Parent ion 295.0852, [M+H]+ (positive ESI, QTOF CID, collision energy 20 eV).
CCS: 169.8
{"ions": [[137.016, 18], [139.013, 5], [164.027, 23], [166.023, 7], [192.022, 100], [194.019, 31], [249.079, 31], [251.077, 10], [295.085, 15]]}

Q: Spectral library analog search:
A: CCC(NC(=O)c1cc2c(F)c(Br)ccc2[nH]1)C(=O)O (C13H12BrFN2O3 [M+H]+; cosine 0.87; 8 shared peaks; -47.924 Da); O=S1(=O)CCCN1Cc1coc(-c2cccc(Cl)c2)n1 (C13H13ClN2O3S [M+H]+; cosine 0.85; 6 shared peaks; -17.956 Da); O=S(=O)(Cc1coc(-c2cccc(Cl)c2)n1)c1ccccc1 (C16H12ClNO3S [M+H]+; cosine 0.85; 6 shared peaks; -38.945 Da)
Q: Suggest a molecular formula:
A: C14H15ClN2O3
Q: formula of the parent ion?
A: C14H16ClN2O3+
Q: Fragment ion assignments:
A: 249.079 C13H14ClN2O+; 192.022 C10H7ClNO+; 164.027 C9H7ClN+
Q: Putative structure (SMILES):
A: CC(C(=O)O)N(C)Cc1coc(-c2cccc(Cl)c2)n1
